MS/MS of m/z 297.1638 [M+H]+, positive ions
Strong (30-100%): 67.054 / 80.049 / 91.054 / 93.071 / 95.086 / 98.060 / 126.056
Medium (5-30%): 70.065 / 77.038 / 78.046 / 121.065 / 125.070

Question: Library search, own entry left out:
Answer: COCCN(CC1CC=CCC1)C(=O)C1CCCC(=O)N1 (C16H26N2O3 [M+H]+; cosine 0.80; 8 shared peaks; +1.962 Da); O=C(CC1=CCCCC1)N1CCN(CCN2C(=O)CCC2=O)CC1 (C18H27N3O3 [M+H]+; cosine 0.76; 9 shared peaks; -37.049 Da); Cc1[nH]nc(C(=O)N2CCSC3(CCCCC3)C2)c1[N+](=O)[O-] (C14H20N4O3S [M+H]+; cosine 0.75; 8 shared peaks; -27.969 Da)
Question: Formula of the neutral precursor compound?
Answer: C15H24N2O2S
Question: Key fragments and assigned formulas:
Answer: 126.056 C6H8NO2+, 98.060 C5H8NO+, 95.086 C7H11+, 93.071 C7H9+, 91.054 C7H7+, 80.049 C5H6N+, 70.065 C4H8N+, 67.054 C5H7+
Question: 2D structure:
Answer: O=C1CC(C(=O)N2CCSC3(CCCCC3)C2)CCN1
Question: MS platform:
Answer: Bruker timsTOF Pro 2
Question: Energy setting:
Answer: 60 eV
Question: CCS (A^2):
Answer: 173.9
